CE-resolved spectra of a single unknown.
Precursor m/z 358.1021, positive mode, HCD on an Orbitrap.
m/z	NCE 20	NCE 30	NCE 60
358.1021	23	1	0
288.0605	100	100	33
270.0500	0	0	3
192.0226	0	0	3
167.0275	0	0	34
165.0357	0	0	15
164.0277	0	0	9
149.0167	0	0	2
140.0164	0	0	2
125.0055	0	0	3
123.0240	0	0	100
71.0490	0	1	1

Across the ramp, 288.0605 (C14H11FN3OS+) is the base peak at the low end and 123.0240 (C7H4FO+) at the high end.
{"adduct": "[M+H]+", "fragments": "288.0605 C14H11FN3OS+; 123.0240 C7H4FO+", "formula": "C18H16FN3O2S", "smiles": "c1cccc(C(=O)Nc2ccc3nc(NC(=O)CCC)sc3c2)c1F"}
